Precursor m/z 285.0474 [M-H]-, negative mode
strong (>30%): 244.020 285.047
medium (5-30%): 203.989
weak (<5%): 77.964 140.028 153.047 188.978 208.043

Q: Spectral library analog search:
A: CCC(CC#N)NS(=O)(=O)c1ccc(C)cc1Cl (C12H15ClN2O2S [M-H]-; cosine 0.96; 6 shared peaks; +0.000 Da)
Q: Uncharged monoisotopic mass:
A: 286.0543
Q: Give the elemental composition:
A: C12H15ClN2O2S
Q: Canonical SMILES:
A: CCC(CC#N)NS(=O)(=O)c1cc(C)ccc1Cl
Q: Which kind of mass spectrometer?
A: Bruker timsTOF Pro 2
Q: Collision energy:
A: stepped 20/40/60 eV
Q: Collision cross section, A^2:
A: 160.0
